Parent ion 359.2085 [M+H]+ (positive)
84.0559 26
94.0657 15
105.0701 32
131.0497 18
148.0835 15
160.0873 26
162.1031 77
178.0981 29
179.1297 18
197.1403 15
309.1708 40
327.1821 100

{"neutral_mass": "358.2005", "candidate_formulas": "C12H32ClN6O2P (-0.2 ppm), C10H28FN8O3P (+1.7 ppm), C19H26N4O3 (+2.0 ppm), C11H30N6O5S (+3.9 ppm), C16H27F5N2O (-8.7 ppm); 44 CHNOPSFCl formulas within 10 ppm", "formula": "C19H26N4O3", "precursor_ion": "C19H27N4O3+", "smiles": "COCc1cccc(CC(=O)NCC2CC(c3nncn3C)CC2O)c1", "instrument": "Bruker timsTOF Pro 2", "collision_energy": "40 eV", "ccs": "177.8"}
